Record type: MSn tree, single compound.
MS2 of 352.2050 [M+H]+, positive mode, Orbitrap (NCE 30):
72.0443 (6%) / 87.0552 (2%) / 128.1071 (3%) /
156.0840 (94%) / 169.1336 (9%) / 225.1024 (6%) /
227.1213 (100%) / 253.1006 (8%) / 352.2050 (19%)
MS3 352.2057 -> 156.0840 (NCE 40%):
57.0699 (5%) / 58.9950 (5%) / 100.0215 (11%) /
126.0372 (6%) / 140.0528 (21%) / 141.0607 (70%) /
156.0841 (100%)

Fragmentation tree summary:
C18H30N3O2S+ -(C10H16N2O2)-> C8H14NS+
formula: C18H29N3O2S
smiles: CC(C)(C)c1csc(C2CN(C(=O)NC3CCCCC3)CCO2)n1
